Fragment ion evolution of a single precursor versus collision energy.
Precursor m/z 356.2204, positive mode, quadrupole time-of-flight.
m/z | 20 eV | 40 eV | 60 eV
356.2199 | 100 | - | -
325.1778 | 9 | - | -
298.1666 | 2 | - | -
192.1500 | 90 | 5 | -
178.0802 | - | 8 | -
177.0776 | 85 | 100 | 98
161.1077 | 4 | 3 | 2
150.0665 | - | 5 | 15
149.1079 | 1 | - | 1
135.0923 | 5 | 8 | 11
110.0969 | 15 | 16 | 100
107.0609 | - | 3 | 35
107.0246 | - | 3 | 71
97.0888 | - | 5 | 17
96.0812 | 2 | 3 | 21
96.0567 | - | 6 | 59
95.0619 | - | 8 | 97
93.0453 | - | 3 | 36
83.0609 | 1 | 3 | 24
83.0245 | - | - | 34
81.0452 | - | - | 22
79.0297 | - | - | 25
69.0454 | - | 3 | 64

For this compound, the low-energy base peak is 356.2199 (C18H26N7O+) and the high-energy base peak is 110.0969 (C7H12N+).
1. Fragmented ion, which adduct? [M+H]+
2. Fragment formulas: 192.1500 C11H18N3+; 177.0776 C8H9N4O+; 135.0923 C8H11N2+; 110.0969 C7H12N+; 107.0609 C6H7N2+; 97.0888 C6H11N+; 96.0812 C6H10N+; 95.0619 C5H7N2+
3. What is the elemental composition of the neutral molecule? C18H25N7O
4. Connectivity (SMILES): CN1CCCC(CN(C)c2ncnc3onc(C)c23)C1c1ccnn1C
